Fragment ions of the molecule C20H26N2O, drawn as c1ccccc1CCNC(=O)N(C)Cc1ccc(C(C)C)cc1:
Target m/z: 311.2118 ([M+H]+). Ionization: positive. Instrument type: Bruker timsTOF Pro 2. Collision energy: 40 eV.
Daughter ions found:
      m/z         I
  77.0389     0.020
  79.0542     0.026
  91.0545     0.136
  93.0701     0.029
 105.0703     0.670
 117.0705     0.059
 118.0781     0.093
 131.0859     0.067
 133.1017     1.000
Collision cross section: 176.7
